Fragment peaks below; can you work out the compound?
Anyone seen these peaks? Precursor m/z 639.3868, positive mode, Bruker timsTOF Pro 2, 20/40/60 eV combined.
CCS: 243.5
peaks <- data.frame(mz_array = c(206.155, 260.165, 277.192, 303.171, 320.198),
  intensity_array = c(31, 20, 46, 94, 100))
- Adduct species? [2M+H]+
- Provide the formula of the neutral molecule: C17H25N3O3
- Deduced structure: COc1cccc(CC2CCN(C(=O)CCNC(N)=O)CC2)c1
